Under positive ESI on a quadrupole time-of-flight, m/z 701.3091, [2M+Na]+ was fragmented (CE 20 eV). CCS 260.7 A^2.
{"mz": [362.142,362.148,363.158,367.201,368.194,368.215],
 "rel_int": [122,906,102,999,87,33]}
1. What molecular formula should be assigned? C19H21N3O3
2. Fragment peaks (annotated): 362.148 C19H21N3NaO3+
3. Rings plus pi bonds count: 11
